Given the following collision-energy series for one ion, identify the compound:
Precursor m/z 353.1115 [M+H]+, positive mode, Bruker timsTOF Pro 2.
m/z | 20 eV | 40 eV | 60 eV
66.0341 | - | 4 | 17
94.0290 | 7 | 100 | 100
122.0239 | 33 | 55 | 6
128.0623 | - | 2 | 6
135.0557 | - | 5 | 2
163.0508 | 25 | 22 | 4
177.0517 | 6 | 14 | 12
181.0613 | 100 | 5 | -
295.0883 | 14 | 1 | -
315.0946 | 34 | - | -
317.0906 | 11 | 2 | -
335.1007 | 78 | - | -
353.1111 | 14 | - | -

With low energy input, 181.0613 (C8H9N2O3+) is the prominent product ion; with high energy input, 94.0290 (C5H4NO+) is.
Q: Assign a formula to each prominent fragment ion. 335.1007 C17H14F3N2O2+; 317.0906 C17H12F3N2O+; 181.0613 C8H9N2O3+; 122.0239 C6H4NO2+; 94.0290 C5H4NO+; 66.0341 C4H4N+
MolecularFormula: C17H15F3N2O3
Deduced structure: O=C(c1cccc(=O)[nH]1)N1CC(O)CC1c1cccc(C(F)(F)F)c1
